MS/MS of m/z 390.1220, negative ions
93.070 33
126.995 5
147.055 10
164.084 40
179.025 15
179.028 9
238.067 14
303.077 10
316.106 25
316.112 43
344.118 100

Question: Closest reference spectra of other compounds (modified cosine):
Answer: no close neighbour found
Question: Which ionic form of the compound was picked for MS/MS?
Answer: [M+HCOO]-
Question: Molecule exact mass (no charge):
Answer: 345.1244
Question: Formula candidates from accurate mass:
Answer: C18H20ClN3O2 (-1.8 ppm), C11H16F5N5O2 (+4.0 ppm), C16H16F5N3 (-7.7 ppm), C11H23NO11 (-9.6 ppm); 63 CHNOPSFCl formulas within 10 ppm
Question: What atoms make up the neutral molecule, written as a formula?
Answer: C18H20ClN3O2
Question: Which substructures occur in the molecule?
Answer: amide, benzene ring, aryl chloride, alkyne
Question: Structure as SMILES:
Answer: C#CCCC1(CCC(=O)NC2CCCOc3c(Cl)cccc32)N=N1
Question: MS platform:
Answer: Bruker timsTOF Pro 2
Question: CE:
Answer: 20 eV
Question: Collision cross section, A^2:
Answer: 192.9
